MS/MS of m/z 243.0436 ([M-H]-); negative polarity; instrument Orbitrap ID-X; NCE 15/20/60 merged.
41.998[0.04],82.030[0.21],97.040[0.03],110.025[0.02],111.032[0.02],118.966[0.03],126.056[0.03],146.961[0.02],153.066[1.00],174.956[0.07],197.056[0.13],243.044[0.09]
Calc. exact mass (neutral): 244.0518. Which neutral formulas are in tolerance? C6H10F2N2O6 (+0.8 ppm), C7H14FO6P (-1.3 ppm), C9H12N2O4S (-3.7 ppm); 16 CHNOPSFCl formulas within 5 ppm. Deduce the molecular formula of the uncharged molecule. C9H12N2O4S. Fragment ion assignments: 197.056 C8H9N2O4-, 153.066 C7H9N2O2-, 82.030 C4H4NO-, 41.998 CNO-. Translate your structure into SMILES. O=C1CCC(C(=O)N2CSCC2C(=O)O)N1. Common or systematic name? Pidotimod.
